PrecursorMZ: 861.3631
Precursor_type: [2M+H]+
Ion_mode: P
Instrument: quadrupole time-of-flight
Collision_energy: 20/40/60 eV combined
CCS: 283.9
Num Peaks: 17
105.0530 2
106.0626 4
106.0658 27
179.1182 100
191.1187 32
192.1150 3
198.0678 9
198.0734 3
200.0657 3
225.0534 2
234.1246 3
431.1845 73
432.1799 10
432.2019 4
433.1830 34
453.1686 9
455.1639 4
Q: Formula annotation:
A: C22H27ClN4O3
Q: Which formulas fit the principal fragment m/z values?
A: 431.1845 C22H28ClN4O3+, 191.1187 C11H15N2O+, 179.1182 C10H15N2O+
Q: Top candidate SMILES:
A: CC(C)NC(=O)Nc1ccc(CNC(=O)N2CCOC(c3ccccc3Cl)C2)cc1
